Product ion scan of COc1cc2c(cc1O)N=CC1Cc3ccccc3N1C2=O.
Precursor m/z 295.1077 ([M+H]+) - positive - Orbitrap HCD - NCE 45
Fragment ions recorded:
103.054 / 0.09; 116.049 / 0.05; 118.065 / 0.14; 130.065 / 1.00; 132.044 / 0.12; 148.039 / 0.05; 150.055 / 0.14; 151.050 / 0.04; 163.026 / 0.16; 163.063 / 0.08; 166.050 / 0.04; 178.050 / 0.72; 235.087 / 0.03; 295.108 / 0.07
